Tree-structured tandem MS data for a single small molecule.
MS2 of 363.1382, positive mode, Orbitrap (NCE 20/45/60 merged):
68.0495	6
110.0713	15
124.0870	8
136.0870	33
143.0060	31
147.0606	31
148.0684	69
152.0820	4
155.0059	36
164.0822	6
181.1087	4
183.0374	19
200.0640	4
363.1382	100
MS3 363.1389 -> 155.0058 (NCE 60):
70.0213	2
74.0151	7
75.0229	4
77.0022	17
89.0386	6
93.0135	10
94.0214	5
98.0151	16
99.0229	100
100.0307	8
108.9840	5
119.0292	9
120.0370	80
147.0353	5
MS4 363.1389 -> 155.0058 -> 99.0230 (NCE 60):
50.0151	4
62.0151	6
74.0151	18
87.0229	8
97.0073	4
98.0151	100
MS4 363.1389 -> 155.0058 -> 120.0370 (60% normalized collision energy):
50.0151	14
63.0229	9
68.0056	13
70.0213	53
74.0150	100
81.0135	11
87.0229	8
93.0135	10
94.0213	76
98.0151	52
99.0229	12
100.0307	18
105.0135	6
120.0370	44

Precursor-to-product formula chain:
C18H21ClFN4O+ -(C10H16N4O)-> C8H5ClF+ -(ClFH2)-> C8H3+
C18H21ClFN4O+ -(C10H16N4O)-> C8H5ClF+ -(Cl)-> C8H5F+
What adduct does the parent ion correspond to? [M+H]+
What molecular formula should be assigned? C18H20ClFN4O
Any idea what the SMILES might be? Cc1nnc2n1CC(C(=O)NCC1(c3ccc(F)cc3Cl)CC1)CC2
